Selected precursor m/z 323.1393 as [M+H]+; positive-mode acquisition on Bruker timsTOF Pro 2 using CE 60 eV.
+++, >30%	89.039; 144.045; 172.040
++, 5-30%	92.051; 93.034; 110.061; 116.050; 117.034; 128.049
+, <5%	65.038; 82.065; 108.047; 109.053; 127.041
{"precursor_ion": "C19H19N2O3+", "formula": "C19H18N2O3", "smiles": "CCCOc1ccc(NC(=O)c2c[nH]c(=O)c3ccccc23)cc1"}
